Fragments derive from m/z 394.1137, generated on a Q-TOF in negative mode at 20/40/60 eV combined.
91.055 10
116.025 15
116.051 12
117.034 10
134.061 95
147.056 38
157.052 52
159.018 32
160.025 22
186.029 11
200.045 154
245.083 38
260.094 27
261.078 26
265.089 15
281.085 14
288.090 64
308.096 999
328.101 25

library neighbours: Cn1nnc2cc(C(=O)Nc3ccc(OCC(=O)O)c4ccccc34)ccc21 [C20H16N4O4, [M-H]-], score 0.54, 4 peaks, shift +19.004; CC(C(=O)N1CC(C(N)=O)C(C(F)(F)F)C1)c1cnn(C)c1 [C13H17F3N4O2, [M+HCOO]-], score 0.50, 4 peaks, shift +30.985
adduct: [M+HCOO]-
formula: C16H14F3N5O
precursor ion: C17H15F3N5O3-
smiles: NC(=O)C(NCc1nnc2ccc(C(F)(F)F)cn12)c1ccccc1
